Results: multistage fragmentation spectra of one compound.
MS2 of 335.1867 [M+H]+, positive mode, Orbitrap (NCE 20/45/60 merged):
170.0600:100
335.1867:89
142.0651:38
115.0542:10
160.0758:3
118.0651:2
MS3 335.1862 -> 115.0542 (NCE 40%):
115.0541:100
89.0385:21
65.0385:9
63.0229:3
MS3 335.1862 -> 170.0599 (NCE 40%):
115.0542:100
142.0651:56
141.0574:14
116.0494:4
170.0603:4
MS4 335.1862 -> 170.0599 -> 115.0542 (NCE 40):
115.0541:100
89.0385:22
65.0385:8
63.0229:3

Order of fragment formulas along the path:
C20H23N4O+ -(C9H15N3)-> C11H8NO+ -(C2HNO)-> C9H7+
formula: C20H22N4O
smiles: Cn1cncc1C1CCN(C(=O)c2ccc(-n3cccc3)cc2)CC1
